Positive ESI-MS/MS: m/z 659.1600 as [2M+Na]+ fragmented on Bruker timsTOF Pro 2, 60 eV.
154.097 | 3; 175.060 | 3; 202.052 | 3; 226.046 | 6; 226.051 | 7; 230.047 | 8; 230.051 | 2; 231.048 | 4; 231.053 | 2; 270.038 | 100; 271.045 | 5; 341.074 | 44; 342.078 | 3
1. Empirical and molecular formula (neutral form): C15H14N2O6
2. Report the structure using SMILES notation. CC(NC(=O)c1ncoc1-c1ccc2c(c1)OCCO2)C(=O)O
